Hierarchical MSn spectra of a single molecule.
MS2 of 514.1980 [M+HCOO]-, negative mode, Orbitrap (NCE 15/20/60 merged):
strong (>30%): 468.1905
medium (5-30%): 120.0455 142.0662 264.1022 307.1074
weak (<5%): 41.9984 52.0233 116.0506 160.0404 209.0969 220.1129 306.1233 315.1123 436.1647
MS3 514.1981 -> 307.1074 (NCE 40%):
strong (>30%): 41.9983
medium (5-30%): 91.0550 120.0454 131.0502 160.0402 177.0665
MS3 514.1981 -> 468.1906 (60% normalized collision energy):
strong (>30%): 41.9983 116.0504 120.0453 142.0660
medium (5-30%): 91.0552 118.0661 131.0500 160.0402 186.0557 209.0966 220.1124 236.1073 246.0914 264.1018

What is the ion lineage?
C29H28N3O6- -(C11H13NO3)-> C18H15N2O3-
C29H28N3O6- -(CH2O2)-> C28H26N3O4-
Formula: C28H27N3O4
Smiles: c1ccc2c(CC(NC(=O)c3ccccc3)C(=O)NC(Cc3ccccc3)C(=O)OC)c[nH]c2c1
